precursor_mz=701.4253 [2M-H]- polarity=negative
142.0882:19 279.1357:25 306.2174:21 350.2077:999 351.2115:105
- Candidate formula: C18H29N3O4
- Determine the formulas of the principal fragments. 350.2077 C18H28N3O4-
- Groups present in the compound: carboxylic acid; amide; urea; piperidine; pyrrolidine
- Give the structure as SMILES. O=C(O)C1CCC(NC(=O)C2CCCN(C(=O)N3CCCC3)C2)CC1
- MS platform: Bruker timsTOF Pro 2
- Which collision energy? 60 eV
- CCS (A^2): 267.4
